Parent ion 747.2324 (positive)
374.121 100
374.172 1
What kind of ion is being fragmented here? [2M+H]+
Identify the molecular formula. C15H23N3O4S2
Hydrogen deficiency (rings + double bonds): 6
MS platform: Bruker timsTOF Pro 2
Energy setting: 20 eV
CCS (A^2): 252.1
